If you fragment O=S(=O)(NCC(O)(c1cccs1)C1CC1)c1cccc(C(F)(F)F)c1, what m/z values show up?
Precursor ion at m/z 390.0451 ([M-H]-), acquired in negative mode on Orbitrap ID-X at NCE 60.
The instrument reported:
+++ [>30%] | 145.0262 208.9879
++ [5-30%] | 64.9697 [HO2S-] 82.9955 160.0371 161.0211 189.0158 223.9989 306.0406
